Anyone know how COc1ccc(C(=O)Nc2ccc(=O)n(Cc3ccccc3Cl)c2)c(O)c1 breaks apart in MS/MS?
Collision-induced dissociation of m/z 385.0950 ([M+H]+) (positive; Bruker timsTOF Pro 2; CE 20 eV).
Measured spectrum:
big peaks (over 30%): m/z 125.0157 [C7H6Cl+], 235.0638 [C12H12ClN2O+], 385.0953 [C20H18ClN2O4+]
mid-size peaks (5 to 30%): m/z 137.0352 [C6H5N2O2+], 151.0395 [C8H7O3+], 249.0683
small peaks (up to 5%): m/z 137.0603 [C8H9O2+], 275.0473
